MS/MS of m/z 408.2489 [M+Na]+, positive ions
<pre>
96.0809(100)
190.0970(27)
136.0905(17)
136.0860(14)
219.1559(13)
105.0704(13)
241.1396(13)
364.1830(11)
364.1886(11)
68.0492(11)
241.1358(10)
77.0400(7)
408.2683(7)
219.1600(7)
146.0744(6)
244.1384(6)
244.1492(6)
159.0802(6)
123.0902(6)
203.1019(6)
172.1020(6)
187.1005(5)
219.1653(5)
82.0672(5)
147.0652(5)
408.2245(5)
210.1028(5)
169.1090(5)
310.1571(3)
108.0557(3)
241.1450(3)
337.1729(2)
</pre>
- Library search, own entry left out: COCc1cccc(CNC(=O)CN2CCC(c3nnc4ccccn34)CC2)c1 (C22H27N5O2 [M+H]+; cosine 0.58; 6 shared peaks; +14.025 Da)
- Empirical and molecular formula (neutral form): C20H31N7O
- What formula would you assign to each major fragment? 190.0970 C10H12N3O+; 136.0860 C7H10N3+; 96.0809 C6H10N+
- Which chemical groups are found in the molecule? tertiary amine, piperidine
- Proposed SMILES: CC(C)N(C)c1cnn(C2CCCN(Cc3nnc(C4CC4)n3C)C2)c(=O)c1
- MS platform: Bruker timsTOF Pro 2
- Which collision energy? 60 eV
- Collision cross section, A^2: 207.0
